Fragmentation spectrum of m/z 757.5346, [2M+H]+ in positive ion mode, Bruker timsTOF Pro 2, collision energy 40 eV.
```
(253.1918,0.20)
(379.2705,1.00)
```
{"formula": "C20H34N4O3", "precursor_ion": "C40H69N8O6+", "fragments": "379.2705 C20H35N4O3+; 253.1918 C14H25N2O2+", "smiles": "C1(C(O)C(=O)N2CCCN(Cc3noc(C(C)(C)C)n3)CC2)CCCCC1"}
